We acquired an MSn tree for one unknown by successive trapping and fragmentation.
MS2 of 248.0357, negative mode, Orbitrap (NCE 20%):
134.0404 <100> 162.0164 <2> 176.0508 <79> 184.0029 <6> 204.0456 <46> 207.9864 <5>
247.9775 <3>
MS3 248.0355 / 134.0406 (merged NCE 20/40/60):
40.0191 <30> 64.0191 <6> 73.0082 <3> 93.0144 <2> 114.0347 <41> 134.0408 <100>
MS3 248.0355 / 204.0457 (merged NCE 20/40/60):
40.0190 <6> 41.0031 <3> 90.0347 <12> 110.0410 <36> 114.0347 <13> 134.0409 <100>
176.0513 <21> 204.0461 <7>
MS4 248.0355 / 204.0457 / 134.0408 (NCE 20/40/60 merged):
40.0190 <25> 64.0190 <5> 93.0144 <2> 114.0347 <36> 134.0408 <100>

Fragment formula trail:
C12H7FNO4-, minus CO2 gives C11H7FNO2-
- What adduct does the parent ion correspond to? [M-H]-
- Molecular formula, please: C12H8FNO4
- Enter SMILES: O=C(O)c1coc(C(=O)Nc2cccc(F)c2)c1
